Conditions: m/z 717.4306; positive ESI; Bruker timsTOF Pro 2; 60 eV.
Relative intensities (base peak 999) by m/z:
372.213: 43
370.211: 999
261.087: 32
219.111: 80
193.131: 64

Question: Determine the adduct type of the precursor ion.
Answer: [2M+Na]+
Question: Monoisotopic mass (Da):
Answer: 347.2209
Question: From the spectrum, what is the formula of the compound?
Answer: C19H29N3O3
Question: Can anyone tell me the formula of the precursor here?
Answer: C38H58N6NaO6+
Question: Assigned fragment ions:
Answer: 370.211 C19H29N3NaO3+; 219.111 C10H16N2NaO2+; 193.131 C9H18N2NaO+
Question: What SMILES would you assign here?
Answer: COc1ccccc1C(C)NC(=O)NCCC(=O)N1CCCCCC1
